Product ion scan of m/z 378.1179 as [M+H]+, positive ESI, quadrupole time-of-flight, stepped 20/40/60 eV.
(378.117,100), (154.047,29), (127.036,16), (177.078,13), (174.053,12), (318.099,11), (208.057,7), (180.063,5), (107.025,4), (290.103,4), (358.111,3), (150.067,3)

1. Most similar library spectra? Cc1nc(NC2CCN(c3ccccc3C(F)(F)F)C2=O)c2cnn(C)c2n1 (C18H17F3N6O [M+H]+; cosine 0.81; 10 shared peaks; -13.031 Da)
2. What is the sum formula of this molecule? C17H14F3N5O2
3. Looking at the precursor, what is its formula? C17H15F3N5O2+
4. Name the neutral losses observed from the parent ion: FH (hydrogen fluoride) to 358.111
5. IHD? 12
6. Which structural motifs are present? lactam, benzene ring, pyrimidine, trifluoromethyl
7. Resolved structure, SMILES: Cc1noc2ncnc(NC3CCN(c4ccccc4C(F)(F)F)C3=O)c12
